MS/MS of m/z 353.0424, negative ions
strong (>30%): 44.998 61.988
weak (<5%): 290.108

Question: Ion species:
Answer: [M+HCOO]-
Question: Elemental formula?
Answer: C11H11F3N2O3S
Question: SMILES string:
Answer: C1CN(C(=O)c2cccnc2C(F)(F)F)CCS1(=O)=O
Question: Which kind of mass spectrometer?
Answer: Orbitrap ID-X
Question: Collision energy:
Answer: NCE 20%
